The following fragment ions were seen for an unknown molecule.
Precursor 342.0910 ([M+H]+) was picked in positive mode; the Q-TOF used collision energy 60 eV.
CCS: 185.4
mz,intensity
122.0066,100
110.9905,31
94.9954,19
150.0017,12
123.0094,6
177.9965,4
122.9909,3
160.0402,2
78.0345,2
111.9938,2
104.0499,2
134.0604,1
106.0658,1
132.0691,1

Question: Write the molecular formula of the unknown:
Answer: C17H15N3O3S
Question: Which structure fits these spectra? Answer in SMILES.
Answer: CNC(=O)c1ccc(NC(=O)c2ncoc2-c2cccs2)c(C)c1
